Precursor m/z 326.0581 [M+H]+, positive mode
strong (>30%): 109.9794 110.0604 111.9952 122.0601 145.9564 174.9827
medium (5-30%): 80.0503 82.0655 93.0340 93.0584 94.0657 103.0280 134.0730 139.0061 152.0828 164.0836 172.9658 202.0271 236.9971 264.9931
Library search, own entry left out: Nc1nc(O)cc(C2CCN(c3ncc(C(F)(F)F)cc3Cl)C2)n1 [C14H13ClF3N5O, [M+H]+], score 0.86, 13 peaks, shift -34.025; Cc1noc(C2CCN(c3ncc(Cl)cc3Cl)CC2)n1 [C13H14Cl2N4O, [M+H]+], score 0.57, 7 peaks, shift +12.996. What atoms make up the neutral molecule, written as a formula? C13H13Cl2N5O. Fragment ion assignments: 174.9827 C6H5Cl2N2+, 172.9658 C6H3Cl2N2+, 164.0836 C8H10N3O+, 152.0828 C7H10N3O+, 145.9564 C5H2Cl2N+, 139.0061 C6H4ClN2+, 111.9952 C5H3ClN+, 109.9794 C5HClN+. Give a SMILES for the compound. Nc1nc(O)cc(C2CCN(c3ncc(Cl)cc3Cl)C2)n1. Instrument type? Bruker timsTOF Pro 2. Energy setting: 60 eV. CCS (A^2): 168.8.
